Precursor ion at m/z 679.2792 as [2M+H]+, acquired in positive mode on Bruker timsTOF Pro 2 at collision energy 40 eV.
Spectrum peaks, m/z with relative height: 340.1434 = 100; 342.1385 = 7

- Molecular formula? C14H21N5O3S
- Assign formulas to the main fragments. 340.1434 C14H22N5O3S+
